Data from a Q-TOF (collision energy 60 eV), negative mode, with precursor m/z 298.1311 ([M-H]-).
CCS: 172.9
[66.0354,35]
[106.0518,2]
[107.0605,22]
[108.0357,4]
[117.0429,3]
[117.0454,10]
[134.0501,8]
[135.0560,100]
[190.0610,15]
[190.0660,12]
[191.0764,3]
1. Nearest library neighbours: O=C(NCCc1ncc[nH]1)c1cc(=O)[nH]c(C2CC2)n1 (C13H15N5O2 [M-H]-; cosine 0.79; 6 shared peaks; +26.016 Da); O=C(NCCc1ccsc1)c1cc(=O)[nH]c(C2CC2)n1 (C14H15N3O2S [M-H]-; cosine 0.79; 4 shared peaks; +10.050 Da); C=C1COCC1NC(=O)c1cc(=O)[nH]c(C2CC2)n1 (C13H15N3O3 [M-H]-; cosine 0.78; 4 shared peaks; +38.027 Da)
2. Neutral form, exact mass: 299.1382
3. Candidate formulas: C15H17N5O2 (+0.5 ppm), C15H25NOS2 (+2.1 ppm), C12H18FN5O3 (-3.3 ppm); 25 CHNOPSFCl formulas within 10 ppm
4. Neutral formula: C15H17N5O2
5. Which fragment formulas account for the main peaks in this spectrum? 190.0610 C9H8N3O2-, 135.0560 C7H7N2O-, 117.0454 C7H5N2-, 107.0605 C6H7N2-, 66.0354 C4H4N-
6. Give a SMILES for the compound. O=C(c1cc(=O)[nH]c(C2CC2)n1)N1CCCC1c1ncc[nH]1
